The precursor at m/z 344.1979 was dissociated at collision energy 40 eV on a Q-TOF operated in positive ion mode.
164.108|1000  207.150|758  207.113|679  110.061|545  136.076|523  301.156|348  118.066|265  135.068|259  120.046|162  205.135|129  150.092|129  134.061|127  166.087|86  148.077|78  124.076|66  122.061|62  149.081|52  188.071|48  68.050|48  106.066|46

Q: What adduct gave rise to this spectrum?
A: [M+H]+
Q: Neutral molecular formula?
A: C19H25N3O3
Q: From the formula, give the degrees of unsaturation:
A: 9
Q: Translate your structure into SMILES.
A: CCOc1ccccc1N1CCN(C(=O)Cc2c(C)noc2C)CC1
